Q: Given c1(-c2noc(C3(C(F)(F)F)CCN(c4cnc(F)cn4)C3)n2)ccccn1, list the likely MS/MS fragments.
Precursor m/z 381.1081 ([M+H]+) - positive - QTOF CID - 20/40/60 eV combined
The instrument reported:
[78.0338,0.10] C5H4N+
[89.0198,0.17] C4H3F2+
[105.0448,0.20] C6H5N2+
[109.0261,0.22] C4H4F3+
[117.0148,0.05]
[137.0213,0.45]
[212.0431,0.05] C9H5F3N3+
[214.0593,0.06]
[234.0651,0.12] C9H8F4N3+
[256.0694,0.20] C11H9F3N3O+
[262.0596,0.04]
[381.1084,1.00] C16H13F4N6O+
CCS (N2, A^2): 172.3
